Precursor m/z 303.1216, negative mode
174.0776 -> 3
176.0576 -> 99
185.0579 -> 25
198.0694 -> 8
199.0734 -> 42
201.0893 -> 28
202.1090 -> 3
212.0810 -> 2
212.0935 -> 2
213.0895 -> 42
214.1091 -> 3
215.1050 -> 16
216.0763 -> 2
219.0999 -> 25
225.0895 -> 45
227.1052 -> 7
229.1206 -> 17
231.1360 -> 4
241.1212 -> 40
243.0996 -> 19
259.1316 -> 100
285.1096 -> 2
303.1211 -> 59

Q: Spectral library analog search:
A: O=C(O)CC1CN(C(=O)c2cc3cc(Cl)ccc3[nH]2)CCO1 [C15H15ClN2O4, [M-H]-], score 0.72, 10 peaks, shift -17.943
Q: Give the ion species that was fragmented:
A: [M-H]-
Q: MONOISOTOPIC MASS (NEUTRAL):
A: 304.1284
Q: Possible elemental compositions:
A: C12H24Cl2F2N2 (+1.4 ppm), C13H16N6O3 (+1.6 ppm), C8H17ClN10O (+4.4 ppm), C8H16F4N6O2 (+5.9 ppm); 37 CHNOPSFCl formulas within 10 ppm
Q: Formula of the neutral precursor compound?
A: C13H16N6O3
Q: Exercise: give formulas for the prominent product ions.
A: 259.1316 C12H15N6O-, 241.1212 C12H13N6-, 225.0895 C11H9N6-, 213.0895 C10H9N6-, 199.0734 C9H7N6-
Q: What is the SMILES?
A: O=C(O)CC1CN(c2ncnc(-n3cccn3)c2N)CCO1
Q: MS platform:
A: Bruker timsTOF Pro 2
Q: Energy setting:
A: 20 eV
Q: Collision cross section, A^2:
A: 173.2
